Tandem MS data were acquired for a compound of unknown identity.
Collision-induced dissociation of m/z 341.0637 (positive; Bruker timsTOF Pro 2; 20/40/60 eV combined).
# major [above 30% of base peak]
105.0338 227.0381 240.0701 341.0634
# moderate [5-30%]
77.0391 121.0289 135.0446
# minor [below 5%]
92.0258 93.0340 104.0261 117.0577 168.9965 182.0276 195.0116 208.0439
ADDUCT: [M+H]+
NEUTRAL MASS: 340.0551
PRECURSOR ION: C14H17N2O4S2+
FORMULA: C14H16N2O4S2
GROUPS: amide; sulfone; methoxy; benzene ring; thiazole
SMILES: COCCS(=O)(=O)c1ccc(C(=O)N(C)c2nccs2)cc1
